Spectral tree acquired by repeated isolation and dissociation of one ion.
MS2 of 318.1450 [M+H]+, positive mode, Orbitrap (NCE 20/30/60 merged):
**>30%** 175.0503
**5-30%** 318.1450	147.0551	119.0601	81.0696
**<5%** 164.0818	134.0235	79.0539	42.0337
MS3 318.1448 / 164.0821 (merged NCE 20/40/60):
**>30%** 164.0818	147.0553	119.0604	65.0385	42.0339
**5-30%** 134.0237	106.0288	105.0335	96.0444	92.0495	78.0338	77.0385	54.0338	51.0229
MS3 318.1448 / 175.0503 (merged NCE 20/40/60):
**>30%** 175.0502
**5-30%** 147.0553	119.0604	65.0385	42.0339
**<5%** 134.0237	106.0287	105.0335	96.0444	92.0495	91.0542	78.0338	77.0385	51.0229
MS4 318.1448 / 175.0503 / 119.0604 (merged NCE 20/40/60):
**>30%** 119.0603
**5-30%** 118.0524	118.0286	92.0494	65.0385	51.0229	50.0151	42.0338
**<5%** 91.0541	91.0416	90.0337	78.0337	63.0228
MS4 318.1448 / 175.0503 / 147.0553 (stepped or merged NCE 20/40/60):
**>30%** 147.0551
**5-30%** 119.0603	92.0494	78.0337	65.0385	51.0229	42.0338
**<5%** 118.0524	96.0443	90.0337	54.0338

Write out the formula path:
C16H20N3O4+, minus C8H10O3 gives C8H10N3O+
C16H20N3O4+, minus C7H13NO2 gives C9H7N2O2+, minus C2O2 gives C7H7N2+
C16H20N3O4+, minus C7H13NO2 gives C9H7N2O2+, minus CO gives C8H7N2O+
Q: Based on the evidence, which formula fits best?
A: C16H19N3O4
Q: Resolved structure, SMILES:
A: C1CC(C(=O)O)CCC1NC(=O)c1cn(C)nc1-c1ccco1
